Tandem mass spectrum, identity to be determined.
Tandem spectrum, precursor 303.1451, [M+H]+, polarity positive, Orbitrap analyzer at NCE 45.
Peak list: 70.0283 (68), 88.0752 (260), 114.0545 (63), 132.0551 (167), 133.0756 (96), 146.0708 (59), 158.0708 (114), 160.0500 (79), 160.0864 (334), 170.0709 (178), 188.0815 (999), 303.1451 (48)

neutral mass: 302.1379
precursor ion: C15H19N4O3+
fragments: 188.0815 C10H10N3O+, 160.0864 C9H10N3+, 88.0752 C4H10NO+
formula: C15H18N4O3
rdbe: 9
groups: amide, aniline nitrogen, nitrile, pyridine, morpholine
smiles: N#Cc1ccncc1N1CCOC(C(=O)N2CCOCC2)C1
